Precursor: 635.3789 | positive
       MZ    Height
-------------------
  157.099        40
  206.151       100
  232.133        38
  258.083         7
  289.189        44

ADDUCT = [2M+Na]+
FORMULA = C17H26N2O3
SMILES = CC(C)(C)c1cccc(OCCNC(=O)N2CCOCC2)c1
INSTRUMENT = Bruker timsTOF Pro 2
COLLISION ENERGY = 60 eV
CCS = 242.5
